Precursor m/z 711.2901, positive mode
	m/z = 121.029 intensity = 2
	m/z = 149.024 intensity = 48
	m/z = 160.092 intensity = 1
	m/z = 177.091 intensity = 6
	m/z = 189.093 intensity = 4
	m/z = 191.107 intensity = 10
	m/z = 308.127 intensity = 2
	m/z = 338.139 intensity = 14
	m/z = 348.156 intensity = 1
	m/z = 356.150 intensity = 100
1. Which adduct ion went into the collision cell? [2M+H]+
2. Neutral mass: 355.1420
3. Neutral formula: C20H21NO5
4. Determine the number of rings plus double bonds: 11
5. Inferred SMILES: COc1cc(CC2CN(C(=O)c3cccc(C(=O)O)c3)C2)cc(OC)c1
6. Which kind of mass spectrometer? Bruker timsTOF Pro 2
7. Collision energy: stepped 20/40/60 eV
8. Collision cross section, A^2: 254.5
